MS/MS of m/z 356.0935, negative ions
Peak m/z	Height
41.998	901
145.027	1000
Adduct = [M-H]-
Candidate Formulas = C17H18F3NO2S (-0.7 ppm), C20H20FNS2 (-3.8 ppm), C17H16ClN5O2 (+4.3 ppm); 48 CHNOPSFCl formulas within 5 ppm
Formula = C17H18F3NO2S
Groups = amide, alcohol, benzene ring, thiophene, trifluoromethyl
Smiles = O=C(NCCC(CCO)c1ccsc1)c1cccc(C(F)(F)F)c1
Instrument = Orbitrap ID-X
Collision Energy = NCE 60
